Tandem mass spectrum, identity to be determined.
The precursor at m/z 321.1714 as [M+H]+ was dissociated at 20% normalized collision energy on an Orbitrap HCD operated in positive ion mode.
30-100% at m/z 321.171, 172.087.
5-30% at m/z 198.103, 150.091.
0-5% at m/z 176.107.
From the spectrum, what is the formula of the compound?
C19H20N4O
Suggested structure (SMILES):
c1(N2CCN(c3ccccc3OC)CC2)cnc2ccccc2n1
